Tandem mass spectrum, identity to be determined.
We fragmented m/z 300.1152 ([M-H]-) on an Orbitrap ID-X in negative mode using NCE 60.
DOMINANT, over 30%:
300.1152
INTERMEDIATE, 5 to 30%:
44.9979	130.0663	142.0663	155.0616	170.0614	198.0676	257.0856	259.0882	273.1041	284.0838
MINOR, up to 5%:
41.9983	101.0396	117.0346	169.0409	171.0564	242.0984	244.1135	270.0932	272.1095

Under [M-H]-, neutral M equals 300.1152 + 1.0073 = 301.1225 Da.
Within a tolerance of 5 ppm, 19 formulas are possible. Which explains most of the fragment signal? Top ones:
C16H16FN3O2 -0.6 ppm, 97%
C7H18F2N7O2P -1.0 ppm, 97%
C8H20FN5O4S +1.6 ppm, 94%
C19H15N3O +3.2 ppm, 96%
C9H13F2N9O +4.5 ppm, 96%
Equal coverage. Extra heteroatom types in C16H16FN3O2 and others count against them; C19H15N3O stands (+3.2 ppm, RDBE 14).
Explaining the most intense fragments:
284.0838 C18H10N3O-, loss of CH4
41.9983 CNO-, loss of C18H14N2; cyanate
Best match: Cc1[nH]n2c(=O)cc(-c3ccccc3)nc2c1-c1ccccc1 [C19H15N3O]
